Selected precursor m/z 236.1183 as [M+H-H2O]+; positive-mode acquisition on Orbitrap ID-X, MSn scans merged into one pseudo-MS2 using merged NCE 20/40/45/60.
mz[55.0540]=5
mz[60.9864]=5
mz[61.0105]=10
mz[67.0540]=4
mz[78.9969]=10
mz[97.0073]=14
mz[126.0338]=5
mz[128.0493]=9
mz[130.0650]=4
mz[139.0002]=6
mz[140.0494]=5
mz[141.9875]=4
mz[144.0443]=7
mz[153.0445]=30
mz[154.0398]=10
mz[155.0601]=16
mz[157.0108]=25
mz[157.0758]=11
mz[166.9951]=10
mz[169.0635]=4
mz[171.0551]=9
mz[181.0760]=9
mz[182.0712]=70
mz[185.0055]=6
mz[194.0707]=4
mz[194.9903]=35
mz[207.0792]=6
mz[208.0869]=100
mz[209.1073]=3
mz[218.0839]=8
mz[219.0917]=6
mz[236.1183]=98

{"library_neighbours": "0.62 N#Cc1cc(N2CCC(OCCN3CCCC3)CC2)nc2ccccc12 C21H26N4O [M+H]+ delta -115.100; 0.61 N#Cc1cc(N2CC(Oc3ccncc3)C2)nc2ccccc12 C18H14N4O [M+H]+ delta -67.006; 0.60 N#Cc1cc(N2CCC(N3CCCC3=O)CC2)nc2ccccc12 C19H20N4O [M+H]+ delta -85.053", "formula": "C15H15N3O", "precursor_ion": "C15H14N3+", "fragments": "218.0839 C15H10N2+, 208.0869 C13H10N3+, 182.0712 C11H8N3+, 181.0760 C12H9N2+, 157.0758 C10H9N2+, 155.0601 C10H7N2+, 153.0445 C10H5N2+, 128.0493 C9H6N+", "smiles": "N#Cc1cc2ccccc2nc1N1CCC(O)CC1"}
